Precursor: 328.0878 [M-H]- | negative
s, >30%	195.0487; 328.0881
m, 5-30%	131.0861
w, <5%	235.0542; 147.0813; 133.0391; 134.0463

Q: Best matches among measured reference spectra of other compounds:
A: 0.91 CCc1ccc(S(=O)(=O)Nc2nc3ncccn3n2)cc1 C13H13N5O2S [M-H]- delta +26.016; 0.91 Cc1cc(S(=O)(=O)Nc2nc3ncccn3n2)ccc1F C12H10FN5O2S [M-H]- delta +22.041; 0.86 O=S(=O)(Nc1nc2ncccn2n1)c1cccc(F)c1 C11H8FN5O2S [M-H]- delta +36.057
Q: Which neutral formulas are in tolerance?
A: C15H15N5O2S (+1.3 ppm), C10H18F3N5S2 (-1.5 ppm), C8H17F5N3O3P (+7.0 ppm); 63 CHNOPSFCl formulas within 10 ppm
Q: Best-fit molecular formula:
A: C15H15N5O2S
Q: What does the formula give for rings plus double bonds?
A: 11
Q: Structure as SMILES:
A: O=S(=O)(Nc1nc2cnccn2n1)c1ccc2c(c1)CCCC2
Q: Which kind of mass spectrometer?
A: Bruker timsTOF Pro 2
Q: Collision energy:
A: 40 eV
Q: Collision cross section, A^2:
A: 179.7
